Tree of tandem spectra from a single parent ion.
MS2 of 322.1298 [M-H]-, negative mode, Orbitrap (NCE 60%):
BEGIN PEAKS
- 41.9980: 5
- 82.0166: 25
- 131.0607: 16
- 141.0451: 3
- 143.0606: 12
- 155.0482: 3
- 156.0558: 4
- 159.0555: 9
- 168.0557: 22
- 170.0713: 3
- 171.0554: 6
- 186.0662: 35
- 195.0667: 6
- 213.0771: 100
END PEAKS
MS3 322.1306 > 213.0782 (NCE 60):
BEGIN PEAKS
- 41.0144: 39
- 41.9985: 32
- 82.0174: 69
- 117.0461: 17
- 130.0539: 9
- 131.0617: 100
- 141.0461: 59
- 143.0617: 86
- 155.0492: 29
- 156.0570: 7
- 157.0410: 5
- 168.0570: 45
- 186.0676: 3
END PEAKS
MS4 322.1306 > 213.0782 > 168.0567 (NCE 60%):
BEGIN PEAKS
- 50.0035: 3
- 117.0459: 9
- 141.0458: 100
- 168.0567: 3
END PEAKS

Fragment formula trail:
C17H16N5O2- -(C6H7NO)-> C11H9N4O- -(CH3NO)-> C10H6N3-
{"formula": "C17H17N5O2", "smiles": "Cc1noc(C)c1CN1CC(O)=C(c2nc3ccccc3[nH]2)C1=N"}
